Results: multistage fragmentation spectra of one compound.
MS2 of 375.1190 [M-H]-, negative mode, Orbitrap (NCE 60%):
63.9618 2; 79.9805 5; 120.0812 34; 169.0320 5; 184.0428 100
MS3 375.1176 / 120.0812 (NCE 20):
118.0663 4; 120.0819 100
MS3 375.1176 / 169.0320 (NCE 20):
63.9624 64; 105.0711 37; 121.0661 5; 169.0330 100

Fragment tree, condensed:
C19H20FN2O3S-, minus C11H10FNO3S gives C8H10N-
C19H20FN2O3S-, minus C11H11FN2O gives C8H9O2S-
1. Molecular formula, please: C19H21FN2O3S
2. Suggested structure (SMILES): Cc1ccc(S(=O)(=O)NCC2CC(=O)N(c3ccc(F)cc3)C2)cc1C
